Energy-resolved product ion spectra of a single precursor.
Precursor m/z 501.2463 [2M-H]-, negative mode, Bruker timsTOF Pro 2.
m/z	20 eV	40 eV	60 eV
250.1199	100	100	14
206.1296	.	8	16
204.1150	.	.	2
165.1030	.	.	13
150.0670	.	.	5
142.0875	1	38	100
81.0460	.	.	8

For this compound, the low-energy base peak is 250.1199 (C12H16N3O3-) and the high-energy base peak is 142.0875 (C7H12NO2-).
MS2 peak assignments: 250.1199 C12H16N3O3-, 206.1296 C11H16N3O-, 165.1030 C9H13N2O-, 142.0875 C7H12NO2-
Provide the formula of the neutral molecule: C12H17N3O3
In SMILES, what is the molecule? Cc1[nH]ncc1C(=O)N1CCC(C(=O)O)CC1C
